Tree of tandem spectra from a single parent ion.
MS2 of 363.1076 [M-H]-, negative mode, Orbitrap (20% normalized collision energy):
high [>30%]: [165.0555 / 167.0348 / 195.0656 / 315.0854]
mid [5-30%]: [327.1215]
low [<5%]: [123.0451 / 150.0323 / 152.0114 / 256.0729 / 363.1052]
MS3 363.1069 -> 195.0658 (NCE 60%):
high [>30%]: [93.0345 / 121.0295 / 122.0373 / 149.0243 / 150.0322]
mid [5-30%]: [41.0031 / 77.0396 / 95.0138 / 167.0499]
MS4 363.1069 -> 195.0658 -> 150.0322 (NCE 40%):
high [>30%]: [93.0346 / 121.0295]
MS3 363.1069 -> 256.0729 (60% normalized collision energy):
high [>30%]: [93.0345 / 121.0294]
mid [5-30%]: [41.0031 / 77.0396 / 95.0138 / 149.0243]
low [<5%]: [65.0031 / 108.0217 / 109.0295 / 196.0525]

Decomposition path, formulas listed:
C18H19O8- -(C8H8O4)-> C10H11O4- -(C2H5O)-> C8H6O3-
C18H19O8- -(C3H7O4)-> C15H12O4-
Molecular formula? C18H20O8
Chemotaxonomic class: Diphenylethers
What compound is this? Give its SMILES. c1(Oc2ccc(C(=O)O)cc2OC)ccc(C(O)C(O)CO)cc1OC
